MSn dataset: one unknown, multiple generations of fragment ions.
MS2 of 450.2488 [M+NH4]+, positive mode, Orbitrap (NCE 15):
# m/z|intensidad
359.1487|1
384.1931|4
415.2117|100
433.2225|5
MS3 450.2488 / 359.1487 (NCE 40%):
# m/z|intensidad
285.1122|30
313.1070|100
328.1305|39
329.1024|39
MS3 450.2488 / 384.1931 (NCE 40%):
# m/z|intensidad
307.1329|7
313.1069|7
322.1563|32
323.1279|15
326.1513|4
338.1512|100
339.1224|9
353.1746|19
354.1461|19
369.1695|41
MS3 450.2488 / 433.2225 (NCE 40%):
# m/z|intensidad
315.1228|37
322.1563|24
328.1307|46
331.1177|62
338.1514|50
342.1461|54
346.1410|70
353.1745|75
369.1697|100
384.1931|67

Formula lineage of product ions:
C24H36NO7+, minus C4H13NO gives C20H23O6+
C24H36NO7+, minus CH8NO2 gives C23H28O5+
C24H36NO7+, minus H3N gives C24H33O7+
Q: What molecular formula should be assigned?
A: C24H32O7
Q: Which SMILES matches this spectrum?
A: COc1cc2c(c(OC)c1OC)-c1c(cc(OC)c(OC)c1OC)CC(C)(O)C(C)C2
Q: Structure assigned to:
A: Schisandrin
